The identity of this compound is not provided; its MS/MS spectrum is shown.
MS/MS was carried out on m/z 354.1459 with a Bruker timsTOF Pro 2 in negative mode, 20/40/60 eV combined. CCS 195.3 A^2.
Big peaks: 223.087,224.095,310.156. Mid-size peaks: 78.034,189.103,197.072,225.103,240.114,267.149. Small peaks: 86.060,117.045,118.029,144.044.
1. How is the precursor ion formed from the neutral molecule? [M-H]-
2. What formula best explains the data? C19H21N3O4
3. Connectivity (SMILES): CC(NC(=O)C(C)(C)C(=O)O)c1ccc(NC(=O)c2ccncc2)cc1
